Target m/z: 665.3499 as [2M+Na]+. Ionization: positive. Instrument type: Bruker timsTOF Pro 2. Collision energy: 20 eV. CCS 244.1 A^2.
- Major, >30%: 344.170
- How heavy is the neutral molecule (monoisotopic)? 321.1801
- Formula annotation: C15H23N5O3
- Peak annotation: 344.170 C15H23N5NaO3+
